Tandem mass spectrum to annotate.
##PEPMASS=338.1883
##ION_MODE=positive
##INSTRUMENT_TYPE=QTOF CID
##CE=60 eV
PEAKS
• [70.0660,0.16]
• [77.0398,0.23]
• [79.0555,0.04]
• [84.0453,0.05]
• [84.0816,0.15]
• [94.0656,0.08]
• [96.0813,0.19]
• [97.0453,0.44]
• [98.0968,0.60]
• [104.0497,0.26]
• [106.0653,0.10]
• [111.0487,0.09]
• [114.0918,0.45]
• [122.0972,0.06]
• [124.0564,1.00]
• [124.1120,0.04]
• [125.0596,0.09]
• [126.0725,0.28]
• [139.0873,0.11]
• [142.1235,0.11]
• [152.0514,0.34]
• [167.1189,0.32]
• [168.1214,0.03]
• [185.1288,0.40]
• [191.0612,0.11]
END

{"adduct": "[M+H]+", "precursor_ion": "C17H25FN3O3+", "fragments": "124.0564 C7H7FN+, 114.0918 C6H12NO+, 98.0968 C6H12N+", "diagnostic_ions": "84.0816 = tetrahydropyridinium (piperidine type)", "formula": "C17H24FN3O3", "groups": "amide; alcohol; tertiary amine; benzene ring; piperidine; aryl fluoride", "smiles": "Cc1ccc(F)c(NC(=O)C(=O)NCCCN2CCC(O)CC2)c1"}
